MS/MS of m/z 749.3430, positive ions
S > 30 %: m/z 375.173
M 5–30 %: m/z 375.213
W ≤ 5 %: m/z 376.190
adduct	[2M+H]+
neutral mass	374.1664
formula	C20H26N2O3S
instrument	Bruker timsTOF Pro 2
collision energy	20 eV
ccs	261.6
